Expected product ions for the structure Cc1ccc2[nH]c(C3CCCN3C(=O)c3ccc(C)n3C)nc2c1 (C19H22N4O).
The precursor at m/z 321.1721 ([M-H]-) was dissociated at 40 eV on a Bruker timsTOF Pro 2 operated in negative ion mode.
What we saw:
<pre>
- 171.0930 | 1.00
- 183.0922 | 0.09
- 145.0781 | 0.06
- 181.0788 | 0.02
</pre>
CCS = 180.2
